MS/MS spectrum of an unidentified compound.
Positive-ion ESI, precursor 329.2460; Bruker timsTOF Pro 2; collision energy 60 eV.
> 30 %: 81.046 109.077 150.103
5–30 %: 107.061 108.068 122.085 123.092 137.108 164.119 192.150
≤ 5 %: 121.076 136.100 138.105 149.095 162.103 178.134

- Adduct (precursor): [M+H]+
- Computed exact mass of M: 328.2375
- Precursor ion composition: C18H29N6+
- What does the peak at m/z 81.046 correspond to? C4H5N2+
- What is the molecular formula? C18H28N6
- Putative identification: 1-[(1-ethyl-1H-pyrazol-4-yl)methyl]-4-(6-ethyl-2-methylpyrimidin-4-yl)-1,4-diazepane
- Candidate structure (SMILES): CCc1cc(N2CCCN(Cc3cnn(CC)c3)CC2)nc(C)n1
